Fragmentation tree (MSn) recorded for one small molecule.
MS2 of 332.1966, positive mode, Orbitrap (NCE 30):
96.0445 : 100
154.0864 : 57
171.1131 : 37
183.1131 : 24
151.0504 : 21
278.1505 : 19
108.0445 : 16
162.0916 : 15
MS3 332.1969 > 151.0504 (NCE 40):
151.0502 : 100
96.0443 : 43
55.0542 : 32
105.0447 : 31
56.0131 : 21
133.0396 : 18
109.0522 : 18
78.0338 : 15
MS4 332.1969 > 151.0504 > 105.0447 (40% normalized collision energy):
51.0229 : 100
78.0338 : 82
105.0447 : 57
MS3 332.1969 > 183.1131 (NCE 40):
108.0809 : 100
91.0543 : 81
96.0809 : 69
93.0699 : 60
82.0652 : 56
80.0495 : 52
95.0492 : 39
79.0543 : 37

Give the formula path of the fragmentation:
C18H26N3O3+ -(C11H19NO)-> C7H7N2O2+ -(CH2O2)-> C6H5N2+
C18H26N3O3+ -(C9H11NO)-> C9H15N2O2+
1. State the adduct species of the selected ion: [M+H]+
2. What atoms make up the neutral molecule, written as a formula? C18H25N3O3
3. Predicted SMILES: O=C(NCc1ccc(OCC2CC2)nc1)N1CCC2(CCO2)CC1
